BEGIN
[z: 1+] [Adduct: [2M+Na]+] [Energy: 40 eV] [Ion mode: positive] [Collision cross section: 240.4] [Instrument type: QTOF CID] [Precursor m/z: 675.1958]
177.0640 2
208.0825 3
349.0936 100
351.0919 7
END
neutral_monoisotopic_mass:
326.1033
What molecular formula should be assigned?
C15H19ClN2O4
RDBE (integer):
7
Detected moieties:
amide, methoxy, benzene ring, pyrrolidine, aryl chloride
SMILES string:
COC1CC(C(N)=O)N(C(=O)COc2ccc(Cl)cc2C)C1
